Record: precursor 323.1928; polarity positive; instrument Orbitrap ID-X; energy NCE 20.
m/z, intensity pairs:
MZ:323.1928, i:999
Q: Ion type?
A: [M+H]+
Q: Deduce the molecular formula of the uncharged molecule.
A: C18H24F2N2O
Q: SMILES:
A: O=C(NCC1CCN(C2CCCC2)CC1)c1c(F)cccc1F
